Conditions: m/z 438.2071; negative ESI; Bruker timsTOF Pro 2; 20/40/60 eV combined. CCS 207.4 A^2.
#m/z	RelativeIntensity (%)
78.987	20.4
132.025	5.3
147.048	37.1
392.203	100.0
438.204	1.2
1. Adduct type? [M+HCOO]-
2. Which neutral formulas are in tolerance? C20H31N3O3S (+0.7 ppm), C19H33ClFNO4 (+1.7 ppm), C23H27F4N (+2.4 ppm), C16H30F2N5O2P (-4.1 ppm), C17H27N7O4 (-9.0 ppm); 60 CHNOPSFCl formulas within 10 ppm
3. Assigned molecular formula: C20H31N3O3S
4. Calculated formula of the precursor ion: C21H32N3O5S-
5. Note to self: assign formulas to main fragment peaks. 392.203 C20H30N3O3S-, 147.048 C6H11O2S-, 78.987 CH3O2S-
6. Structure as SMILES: C(C(=O)NCC(C)N1CCN(c2ccccc2)CC1)C1(CS(C)(=O)=O)CC1
